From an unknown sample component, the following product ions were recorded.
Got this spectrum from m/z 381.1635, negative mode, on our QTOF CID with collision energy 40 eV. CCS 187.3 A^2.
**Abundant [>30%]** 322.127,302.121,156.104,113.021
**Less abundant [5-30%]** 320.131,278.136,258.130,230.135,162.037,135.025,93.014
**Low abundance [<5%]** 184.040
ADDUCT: [M-H]-
PRECURSOR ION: C19H23F2N2O4-
FRAGMENTS: 322.127 C17H18F2NO3-; 156.104 C8H14NO2-; 113.021 C6H3F2-
FORMULA: C19H24F2N2O4
RDBE: 8
SMILES: CC(=O)NC(CC(=O)N1CCCC(CCC(=O)O)C1)c1c(F)cccc1F
